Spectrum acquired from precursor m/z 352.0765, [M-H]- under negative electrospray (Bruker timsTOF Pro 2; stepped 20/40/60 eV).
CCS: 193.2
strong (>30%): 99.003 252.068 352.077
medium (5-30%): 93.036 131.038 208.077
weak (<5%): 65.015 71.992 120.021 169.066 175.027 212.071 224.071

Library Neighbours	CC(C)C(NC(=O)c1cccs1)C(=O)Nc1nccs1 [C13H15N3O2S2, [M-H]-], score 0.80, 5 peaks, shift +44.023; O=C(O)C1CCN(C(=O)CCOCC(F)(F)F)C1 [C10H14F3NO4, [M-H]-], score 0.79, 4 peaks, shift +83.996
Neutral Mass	353.0834
Formula	C18H15N3O3S
Groups	amide; benzene ring; thiazole
Name	2-[(4-phenoxyphenyl)formamido]-N-(1,3-thiazol-2-yl)acetamide
Smiles	O=C(CNC(=O)c1ccc(Oc2ccccc2)cc1)Nc1nccs1
